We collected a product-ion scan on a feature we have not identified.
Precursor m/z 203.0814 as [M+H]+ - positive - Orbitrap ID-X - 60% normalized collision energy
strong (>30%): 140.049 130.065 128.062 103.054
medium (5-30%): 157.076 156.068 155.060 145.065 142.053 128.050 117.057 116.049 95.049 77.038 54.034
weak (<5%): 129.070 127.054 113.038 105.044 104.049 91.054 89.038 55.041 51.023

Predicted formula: C11H10N2O2. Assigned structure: O=C(O)Cc1cn[nH]c1-c1ccccc1. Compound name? 3-(Phenyl)-1H-pyrazole-4-acetic acid.
